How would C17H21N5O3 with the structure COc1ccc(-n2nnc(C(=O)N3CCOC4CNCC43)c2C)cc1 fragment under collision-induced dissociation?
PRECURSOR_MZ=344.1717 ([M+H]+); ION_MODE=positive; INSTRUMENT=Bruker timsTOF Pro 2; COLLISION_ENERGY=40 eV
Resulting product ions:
{"peaks": [[188.072, 100], [160.077, 64], [173.048, 48, "C8H5N4O+"], [190.087, 44], [147.069, 38, "C7H7N4+"], [148.076, 32], [145.053, 26, "C7H5N4+"], [175.064, 22, "C8H7N4O+"], [122.061, 16, "C7H8NO+"], [111.056, 13, "C5H7N2O+"], [162.092, 11]]}
